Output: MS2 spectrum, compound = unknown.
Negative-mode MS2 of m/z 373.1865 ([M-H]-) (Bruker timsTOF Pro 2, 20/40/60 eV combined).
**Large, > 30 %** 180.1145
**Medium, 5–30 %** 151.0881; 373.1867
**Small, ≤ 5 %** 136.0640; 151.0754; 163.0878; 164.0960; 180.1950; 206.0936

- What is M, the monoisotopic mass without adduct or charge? 374.1930
- Precursor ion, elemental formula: C17H24F3N4O2-
- Exercise: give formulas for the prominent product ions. 206.0936 C10H12N3O2-, 180.1145 C9H14N3O-, 164.0960 C9H12N2O-, 151.0881 C8H11N2O-
- Suggest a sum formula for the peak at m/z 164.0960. C9H12N2O-
- Predicted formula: C17H25F3N4O2
- From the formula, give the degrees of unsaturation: 6
- Give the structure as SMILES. O=c1[nH]nc(CC)c(CC)c1CNC(=O)NC1CCC(C(F)(F)F)CC1
